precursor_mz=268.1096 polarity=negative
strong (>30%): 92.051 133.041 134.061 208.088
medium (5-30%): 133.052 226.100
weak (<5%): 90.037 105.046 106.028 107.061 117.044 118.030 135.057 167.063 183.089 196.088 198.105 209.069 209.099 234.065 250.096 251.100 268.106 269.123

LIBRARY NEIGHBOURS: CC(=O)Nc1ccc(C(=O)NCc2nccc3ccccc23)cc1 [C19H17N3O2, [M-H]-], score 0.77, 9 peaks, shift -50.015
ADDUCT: [M-H]-
NEUTRAL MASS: 269.1164
FORMULA: C15H15N3O2
SMILES: CC(=O)Nc1cccc(C(=O)Nc2ncccc2C)c1
INSTRUMENT: Bruker timsTOF Pro 2
COLLISION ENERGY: 40 eV
CCS: 168.7
